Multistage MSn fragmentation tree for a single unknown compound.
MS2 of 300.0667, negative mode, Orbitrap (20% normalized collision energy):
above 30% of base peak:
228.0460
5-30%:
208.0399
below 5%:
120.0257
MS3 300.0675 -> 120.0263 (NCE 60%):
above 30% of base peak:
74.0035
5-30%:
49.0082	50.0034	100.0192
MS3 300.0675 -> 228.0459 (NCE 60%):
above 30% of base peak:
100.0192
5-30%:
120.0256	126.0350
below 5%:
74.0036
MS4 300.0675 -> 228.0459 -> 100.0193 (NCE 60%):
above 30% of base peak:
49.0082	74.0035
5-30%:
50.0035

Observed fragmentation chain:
C16H11FNO4- -(C9H8O4)-> C7H3FN-
C16H11FNO4- -(FH5O3)-> C16H6NO- -(C9H4O)-> C7H2N-
Question: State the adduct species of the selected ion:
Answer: [M-H]-
Question: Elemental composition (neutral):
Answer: C16H12FNO4
Question: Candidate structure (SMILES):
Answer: CC(Oc1ccc(Oc2ccc(C#N)cc2F)cc1)C(=O)O
Question: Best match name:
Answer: Cyhalofop
